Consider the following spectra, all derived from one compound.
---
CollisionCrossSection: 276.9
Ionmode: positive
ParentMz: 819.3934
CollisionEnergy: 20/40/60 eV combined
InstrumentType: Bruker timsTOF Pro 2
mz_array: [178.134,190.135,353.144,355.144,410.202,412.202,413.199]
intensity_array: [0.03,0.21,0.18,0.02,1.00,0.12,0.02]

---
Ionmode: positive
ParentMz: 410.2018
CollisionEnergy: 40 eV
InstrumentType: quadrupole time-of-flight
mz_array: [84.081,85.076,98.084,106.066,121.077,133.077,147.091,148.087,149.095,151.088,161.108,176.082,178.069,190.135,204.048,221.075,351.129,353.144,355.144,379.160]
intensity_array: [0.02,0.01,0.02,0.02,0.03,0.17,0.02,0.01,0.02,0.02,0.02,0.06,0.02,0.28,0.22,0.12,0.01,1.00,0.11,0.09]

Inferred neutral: 409.1931 from 819.3934 as [2M+H]+; 409.1945 from 410.2018 as [M+H]+
{"formula": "C22H27N5OS", "fragments": "from the [M+H]+ precursor, 353.144 C19H21N4OS+; 221.075 C11H13N2OS+; 204.048 C11H10NOS+; 190.135 C11H16N3+; 133.077 C8H9N2+", "name": "3,4,6-trimethyl-N-{[6-(4-methylpiperazin-1-yl)pyridin-3-yl]methyl}thieno[2,3-b]pyridine-2-carboxamide", "smiles": "Cc1cc(C)c2c(C)c(C(=O)NCc3ccc(N4CCN(C)CC4)nc3)sc2n1"}
